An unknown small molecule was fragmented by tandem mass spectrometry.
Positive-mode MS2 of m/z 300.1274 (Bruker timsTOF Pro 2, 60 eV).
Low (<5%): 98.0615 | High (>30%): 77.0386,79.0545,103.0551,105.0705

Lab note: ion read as [M+H]+, so M = 300.1274 - 1.0073 = 299.1201 Da.
Formula: C14H21NO4S, +3.3 ppm, RDBE 5 (one of 27 candidates at 10 ppm).
Taking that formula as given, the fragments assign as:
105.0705 C8H9+, loss of C6H13NO4S
103.0551 C8H7+, loss of C6H15NO4S
79.0545 C6H7+, loss of C8H15NO4S
77.0386 C6H5+, loss of C8H17NO4S; phenyl
What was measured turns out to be OC(=O)CCN(C(C)C)S(=O)(=O)c1ccccc1CC, i.e. C14H21NO4S.
